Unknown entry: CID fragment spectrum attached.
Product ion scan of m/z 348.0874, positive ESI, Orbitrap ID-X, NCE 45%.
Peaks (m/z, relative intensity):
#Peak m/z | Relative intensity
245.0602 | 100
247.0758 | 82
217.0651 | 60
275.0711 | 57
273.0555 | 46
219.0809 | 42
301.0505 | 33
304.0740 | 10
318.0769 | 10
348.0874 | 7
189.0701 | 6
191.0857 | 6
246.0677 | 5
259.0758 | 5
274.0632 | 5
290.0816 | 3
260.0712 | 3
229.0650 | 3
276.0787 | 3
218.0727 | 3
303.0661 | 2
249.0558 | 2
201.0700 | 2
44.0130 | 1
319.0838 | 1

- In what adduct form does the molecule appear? [M+H]+
- exact_mass_neutral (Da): 347.0794
- Which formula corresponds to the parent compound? C20H13NO5
- Sum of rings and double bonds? 15
- Which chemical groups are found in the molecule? lactam; benzene ring
- Report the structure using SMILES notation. O=C1NCc2c1cc1ccc3c(c1c2-c1ccc2c(c1)OCO2)OCO3
- Compound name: Helioxanthin derivative 5-4-2
